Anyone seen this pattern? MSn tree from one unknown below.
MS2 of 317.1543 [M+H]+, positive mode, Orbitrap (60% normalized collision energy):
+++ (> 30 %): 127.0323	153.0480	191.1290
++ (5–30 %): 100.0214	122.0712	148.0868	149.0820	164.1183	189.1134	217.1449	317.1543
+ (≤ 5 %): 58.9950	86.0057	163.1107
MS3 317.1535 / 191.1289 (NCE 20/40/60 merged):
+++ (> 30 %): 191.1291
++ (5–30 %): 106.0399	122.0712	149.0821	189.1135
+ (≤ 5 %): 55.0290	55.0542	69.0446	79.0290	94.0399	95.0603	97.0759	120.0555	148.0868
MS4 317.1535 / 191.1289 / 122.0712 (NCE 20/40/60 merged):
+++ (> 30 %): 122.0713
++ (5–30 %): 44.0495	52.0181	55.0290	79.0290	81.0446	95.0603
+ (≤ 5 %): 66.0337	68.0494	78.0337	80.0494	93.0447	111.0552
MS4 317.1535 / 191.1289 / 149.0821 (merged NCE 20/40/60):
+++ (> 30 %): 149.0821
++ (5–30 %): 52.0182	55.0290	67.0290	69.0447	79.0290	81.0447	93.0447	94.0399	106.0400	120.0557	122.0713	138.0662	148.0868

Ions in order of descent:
C15H21N6S+, minus C5H6N2S gives C10H15N4+, minus C4H7N gives C6H8N3+
C15H21N6S+, minus C5H6N2S gives C10H15N4+, minus C3H6 gives C7H9N4+
Elemental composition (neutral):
C15H20N6S
Annotated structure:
c1cc(N2CCN(c3nccs3)CC2)nc(N2CCCC2)n1
